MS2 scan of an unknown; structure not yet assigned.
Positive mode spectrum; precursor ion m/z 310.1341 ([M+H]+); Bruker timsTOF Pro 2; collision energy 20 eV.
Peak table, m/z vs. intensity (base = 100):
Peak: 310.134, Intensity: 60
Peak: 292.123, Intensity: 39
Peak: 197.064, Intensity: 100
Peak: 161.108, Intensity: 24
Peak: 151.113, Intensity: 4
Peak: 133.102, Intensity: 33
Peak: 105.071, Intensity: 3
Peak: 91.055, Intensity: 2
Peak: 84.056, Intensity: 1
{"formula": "C13H19N5O2S", "smiles": "Cn1nnc(CNS(=O)(=O)c2ccc(C(C)(C)C)cc2)n1"}
